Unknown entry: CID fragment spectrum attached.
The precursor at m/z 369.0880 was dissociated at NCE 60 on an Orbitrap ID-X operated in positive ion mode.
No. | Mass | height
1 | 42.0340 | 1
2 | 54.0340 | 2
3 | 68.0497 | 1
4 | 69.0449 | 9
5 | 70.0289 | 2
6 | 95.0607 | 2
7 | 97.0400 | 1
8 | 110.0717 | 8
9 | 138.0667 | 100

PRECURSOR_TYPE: [M+H]+. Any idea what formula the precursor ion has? C16H19Cl2N4O2+. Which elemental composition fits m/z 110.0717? C5H8N3+. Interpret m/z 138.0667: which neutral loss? C10H11Cl2NO. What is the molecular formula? C16H18Cl2N4O2. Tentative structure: Cc1cc(NC(=O)N2CCOC(c3ccc(Cl)c(Cl)c3)C2)n(C)n1.
